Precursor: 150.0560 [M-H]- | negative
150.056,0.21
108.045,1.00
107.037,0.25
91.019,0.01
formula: C8H9NO2
neutral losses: C2H2O (ketene) to 108.045
class: Anilides
np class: Alkaloids > Anthranilic acid alkaloids
name: 2-Acetamidophenol
smiles: CC(=O)Nc1ccccc1O
instrument: Orbitrap ID-X
collision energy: stepped or merged NCE 15/20/60
